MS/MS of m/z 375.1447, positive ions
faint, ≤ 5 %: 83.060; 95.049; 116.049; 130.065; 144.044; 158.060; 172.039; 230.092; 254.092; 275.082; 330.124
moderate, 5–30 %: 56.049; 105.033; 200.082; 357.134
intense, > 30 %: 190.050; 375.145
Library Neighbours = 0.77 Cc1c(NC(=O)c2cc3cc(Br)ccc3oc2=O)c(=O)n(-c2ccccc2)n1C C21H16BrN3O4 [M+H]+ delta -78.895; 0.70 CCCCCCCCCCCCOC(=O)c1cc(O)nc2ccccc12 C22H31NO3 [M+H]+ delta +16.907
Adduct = [M+H]+
Neutral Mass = 374.1379
Candidate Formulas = C21H26O2S2 (0.0 ppm), C15H25F3O5S (-0.1 ppm), C21H18N4O3 (-1.2 ppm), C12H24ClFN4O6 (+1.6 ppm); 53 CHNOPSFCl formulas within 5 ppm
Formula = C21H18N4O3
Precursor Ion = C21H19N4O3+
Smiles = c1ccccc1-n1c(=O)c(NC(=O)c2cc(-c3ccccc3)on2)c(C)n1C
Instrument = Orbitrap ID-X
Collision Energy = merged NCE 15/20/30/60
